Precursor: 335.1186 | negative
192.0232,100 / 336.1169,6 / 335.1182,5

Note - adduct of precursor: [M-H]-. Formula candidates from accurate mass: C15H20N4O3S (+0.8 ppm), C20H17FN2O2 (-4.6 ppm), C11H20N4O8 (-6.7 ppm); 65 CHNOPSFCl formulas within 10 ppm. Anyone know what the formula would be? C15H20N4O3S. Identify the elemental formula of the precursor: C15H19N4O3S-. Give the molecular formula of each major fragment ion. 192.0232 C8H6N3OS-. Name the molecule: 1-{5-[2-(furan-2-yl)ethenyl]-1,3,4-thiadiazol-2-yl}-3-[(2S)-1-hydroxy-3,3-dimethylbutan-2-yl]urea. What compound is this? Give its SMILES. C(CO)(NC(=O)Nc1nnc(C=Cc2ccco2)s1)C(C)(C)C. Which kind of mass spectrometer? Bruker timsTOF Pro 2. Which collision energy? 20 eV. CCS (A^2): 197.9.
